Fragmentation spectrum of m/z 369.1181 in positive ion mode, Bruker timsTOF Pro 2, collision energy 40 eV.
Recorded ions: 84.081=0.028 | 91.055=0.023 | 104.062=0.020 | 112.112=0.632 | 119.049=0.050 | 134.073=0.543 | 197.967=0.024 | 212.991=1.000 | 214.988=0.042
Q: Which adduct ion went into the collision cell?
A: [M+H]+
Q: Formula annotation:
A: C17H25BrN2O2
Q: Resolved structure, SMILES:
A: COc1ccc(C(C)NC(=O)C2NCCCC2(C)C)cc1Br
